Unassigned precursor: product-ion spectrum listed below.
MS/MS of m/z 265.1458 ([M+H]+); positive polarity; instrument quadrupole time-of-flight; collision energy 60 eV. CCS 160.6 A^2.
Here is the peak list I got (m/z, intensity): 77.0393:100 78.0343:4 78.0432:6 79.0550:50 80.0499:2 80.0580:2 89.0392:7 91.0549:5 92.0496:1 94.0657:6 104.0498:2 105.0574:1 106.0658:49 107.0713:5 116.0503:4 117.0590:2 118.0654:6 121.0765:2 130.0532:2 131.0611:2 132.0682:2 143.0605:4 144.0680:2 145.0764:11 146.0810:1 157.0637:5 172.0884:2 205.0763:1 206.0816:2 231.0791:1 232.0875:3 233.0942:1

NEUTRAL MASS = 264.1375
PRECURSOR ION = C16H17N4+
FRAGMENTS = 157.0637 C9H7N3+, 145.0764 C9H9N2+, 106.0658 C7H8N+, 94.0657 C6H8N+, 91.0549 C7H7+, 89.0392 C7H5+, 78.0343 C5H4N+, 77.0393 C6H5+
DIAGNOSTIC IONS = 77.0393 = phenyl
FORMULA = C16H16N4
RDBE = 11
GROUPS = aniline nitrogen, benzene ring, pyridine, pyrimidine
SMILES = Cc1ccc2ncnc(NCc3cccc(C)n3)c2c1
NAME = 6-methyl-N-[(6-methylpyridin-2-yl)methyl]quinazolin-4-amine
